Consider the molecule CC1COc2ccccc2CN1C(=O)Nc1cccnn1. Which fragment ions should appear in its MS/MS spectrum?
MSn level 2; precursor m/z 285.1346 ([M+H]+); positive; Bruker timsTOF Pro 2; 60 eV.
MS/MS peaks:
# faint [0-5%]
84.045 129.070 131.050 132.057
# moderate [5-30%]
79.030 103.055 104.063 115.055 117.070 119.086 130.066
# intense [30-100%]
77.039 79.055 91.055 107.050 122.035
